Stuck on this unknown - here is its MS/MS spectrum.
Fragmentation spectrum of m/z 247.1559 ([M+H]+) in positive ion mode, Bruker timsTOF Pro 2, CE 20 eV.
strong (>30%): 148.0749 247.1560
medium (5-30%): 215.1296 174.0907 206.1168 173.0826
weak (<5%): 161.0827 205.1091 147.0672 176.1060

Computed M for [M+H]+: 247.1559 - 1.0073 = 246.1486
Only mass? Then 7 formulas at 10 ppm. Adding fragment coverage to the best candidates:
C13H18N4O +2.3 ppm, 100%
C10H19FN4O2 -2.4 ppm, 0%
C13H26S2 +4.2 ppm, 5%
C8H18F4N4 +7.6 ppm, 12%
C12H22O5 +7.7 ppm, 0%
Fragment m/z 215.1296 (C12H15N4+) is derivable from C13H18N4O only; C8H18F4N4 lacks the atoms for it.
Given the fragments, C13H18N4O is the most plausible formula (+2.3 ppm; RDBE 7).
Annotated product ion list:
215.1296 C12H15N4+, loss of methanol (CH4O)
206.1168 C10H14N4O+, loss of C3H5
205.1091 C10H13N4O+, loss of C3H6
173.0826 C9H9N4+, loss of C4H10O
161.0827 C8H9N4+, loss of C5H10O
Observed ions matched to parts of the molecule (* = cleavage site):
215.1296 *CCN(CC=C)c1nccn2nc(C)cc12
206.1168 *N(CCOC)c1nccn2nc(C)cc12
205.1091 *N(CCOC)c1nccn2nc(C)cc12
The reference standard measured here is N-(2-methoxyethyl)-2-methyl-N-(prop-2-en-1-yl)pyrazolo[1,5-a]pyrazin-4-amine, C13H18N4O, C=CCN(CCOC)c1nccn2nc(C)cc12.
